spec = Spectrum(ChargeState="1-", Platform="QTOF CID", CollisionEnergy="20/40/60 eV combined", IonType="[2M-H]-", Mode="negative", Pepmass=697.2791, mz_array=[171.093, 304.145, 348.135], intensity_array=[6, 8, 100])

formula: C20H19N3O3
smiles: Cc1c(C(=O)NCc2cccc(C(=O)O)c2)cnn1Cc1ccccc1
